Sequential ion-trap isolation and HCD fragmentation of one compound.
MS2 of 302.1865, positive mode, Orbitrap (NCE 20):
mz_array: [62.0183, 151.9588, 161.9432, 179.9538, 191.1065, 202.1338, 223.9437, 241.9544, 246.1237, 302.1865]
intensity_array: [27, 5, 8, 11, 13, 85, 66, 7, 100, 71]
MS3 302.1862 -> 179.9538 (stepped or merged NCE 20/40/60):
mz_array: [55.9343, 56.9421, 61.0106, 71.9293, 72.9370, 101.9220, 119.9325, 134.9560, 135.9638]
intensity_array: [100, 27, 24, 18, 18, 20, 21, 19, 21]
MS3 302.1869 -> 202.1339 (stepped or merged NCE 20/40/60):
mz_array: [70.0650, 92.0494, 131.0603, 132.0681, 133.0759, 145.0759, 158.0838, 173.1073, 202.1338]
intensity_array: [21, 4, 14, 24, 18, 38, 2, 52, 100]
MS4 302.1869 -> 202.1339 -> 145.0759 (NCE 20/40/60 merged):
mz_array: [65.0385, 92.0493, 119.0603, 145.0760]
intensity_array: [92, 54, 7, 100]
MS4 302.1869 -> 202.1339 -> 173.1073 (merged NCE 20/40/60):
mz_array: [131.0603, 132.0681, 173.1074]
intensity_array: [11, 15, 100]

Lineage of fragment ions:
C17H24N3O2+ -(C5H8O2)-> C12H16N3+ -(C3H7N)-> C9H9N2+
C17H24N3O2+ -(C5H8O2)-> C12H16N3+ -(CH3N)-> C11H13N2+
{"adduct": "[M+H]+", "formula": "C17H23N3O2", "smiles": "CC(C)(C)OC(=O)N1CCCC(c2nc3ccccc3[nH]2)C1"}
